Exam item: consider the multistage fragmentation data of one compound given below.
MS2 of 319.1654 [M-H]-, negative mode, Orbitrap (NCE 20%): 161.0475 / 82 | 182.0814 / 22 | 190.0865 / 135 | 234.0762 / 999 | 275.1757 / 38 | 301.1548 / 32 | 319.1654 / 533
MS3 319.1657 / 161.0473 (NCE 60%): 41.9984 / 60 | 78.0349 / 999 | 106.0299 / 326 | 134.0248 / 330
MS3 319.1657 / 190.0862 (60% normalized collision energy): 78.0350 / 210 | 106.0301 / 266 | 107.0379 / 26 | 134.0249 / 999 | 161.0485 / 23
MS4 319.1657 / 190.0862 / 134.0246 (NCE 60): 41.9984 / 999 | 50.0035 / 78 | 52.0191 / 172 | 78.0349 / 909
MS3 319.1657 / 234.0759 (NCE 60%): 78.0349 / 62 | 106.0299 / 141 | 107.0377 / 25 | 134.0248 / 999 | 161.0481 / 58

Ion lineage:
C17H23N2O4-, minus C8H16NO2 gives C9H7NO2-
C17H23N2O4-, minus C6H11NO2 gives C11H12NO2-, minus C4H8 gives C7H4NO2-
C17H23N2O4-, minus C5H11N gives C12H12NO4-
FORMULA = C17H24N2O4
SMILES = CCOc1ccc(NC(=O)CC(C(=O)O)N2CCCCC2)cc1
